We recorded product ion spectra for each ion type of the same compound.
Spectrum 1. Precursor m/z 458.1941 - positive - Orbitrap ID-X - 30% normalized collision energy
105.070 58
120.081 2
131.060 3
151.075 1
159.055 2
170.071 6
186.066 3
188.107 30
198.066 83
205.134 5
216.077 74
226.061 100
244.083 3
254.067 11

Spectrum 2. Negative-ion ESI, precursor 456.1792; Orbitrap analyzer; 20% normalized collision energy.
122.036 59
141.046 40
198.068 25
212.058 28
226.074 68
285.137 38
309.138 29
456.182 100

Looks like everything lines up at 457.1868 from 458.1941 as [M+H]+, 457.1865 from 456.1792 as [M-H]- neutral.
{"formula": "C24H23N7O3", "fragments": "from the [M-H]- precursor, 226.074 C11H8N5O-; 212.058 C10H6N5O-; 141.046 C9H5N2-", "smiles": "O=C(Cn1cnc2c(nnn2-c2ccccc2)c1=O)NCc1ccccc1CN1CCCC1=O"}
